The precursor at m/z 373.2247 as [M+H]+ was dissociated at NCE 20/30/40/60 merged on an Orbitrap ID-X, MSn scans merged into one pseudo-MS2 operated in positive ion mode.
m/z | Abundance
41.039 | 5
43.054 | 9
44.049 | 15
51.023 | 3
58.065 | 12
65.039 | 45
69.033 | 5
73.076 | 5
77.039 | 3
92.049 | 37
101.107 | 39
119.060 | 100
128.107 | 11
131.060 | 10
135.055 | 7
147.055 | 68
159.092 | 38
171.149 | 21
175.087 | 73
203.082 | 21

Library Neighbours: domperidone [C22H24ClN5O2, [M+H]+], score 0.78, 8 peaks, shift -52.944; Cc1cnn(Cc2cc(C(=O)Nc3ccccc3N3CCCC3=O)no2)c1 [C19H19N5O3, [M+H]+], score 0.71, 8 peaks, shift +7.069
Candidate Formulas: C17H29FN4O4 (+0.4 ppm), C14H34Cl2N6O (+0.8 ppm), C13H34ClN6O2P (+1.3 ppm), C12H30ClFN8O2 (+2.7 ppm), C20H28N4O3 (+3.4 ppm); 24 CHNOPSFCl formulas within 5 ppm
Formula: C20H28N4O3
Precursor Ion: C20H29N4O3+
Fragments: 175.087 C10H11N2O+, 147.055 C8H7N2O+, 119.060 C7H7N2+
Rdbe: 9
Groups: amide; lactam; urea; benzene ring
Smiles: CC(C)C(=O)N1CCCN(C(=O)Nc2ccccc2N2CCCC2=O)CC1
